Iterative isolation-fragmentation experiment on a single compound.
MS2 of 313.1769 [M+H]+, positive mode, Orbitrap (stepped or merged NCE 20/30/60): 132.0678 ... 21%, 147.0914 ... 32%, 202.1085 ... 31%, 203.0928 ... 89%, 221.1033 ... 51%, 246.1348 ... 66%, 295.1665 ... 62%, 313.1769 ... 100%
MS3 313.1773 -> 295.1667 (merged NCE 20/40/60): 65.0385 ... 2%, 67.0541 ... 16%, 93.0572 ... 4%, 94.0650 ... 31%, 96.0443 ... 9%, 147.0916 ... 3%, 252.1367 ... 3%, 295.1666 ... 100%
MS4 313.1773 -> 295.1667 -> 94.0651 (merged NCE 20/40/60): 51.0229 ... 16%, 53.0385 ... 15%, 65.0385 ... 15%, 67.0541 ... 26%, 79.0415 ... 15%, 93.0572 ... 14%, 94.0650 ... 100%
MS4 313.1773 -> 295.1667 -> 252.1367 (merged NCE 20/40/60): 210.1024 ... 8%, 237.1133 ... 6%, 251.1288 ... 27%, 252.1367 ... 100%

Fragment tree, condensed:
C16H21N6O+ -(H2O)-> C16H19N6+ -(C10H11N5)-> C6H8N+
C16H21N6O+ -(H2O)-> C16H19N6+ -(CH3N2)-> C15H16N4+
Q: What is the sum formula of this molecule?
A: C16H20N6O
Q: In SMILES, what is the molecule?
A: Cc1nn(C)c(C)c1-c1cc(C(=O)NCCn2cccc2)[nH]n1
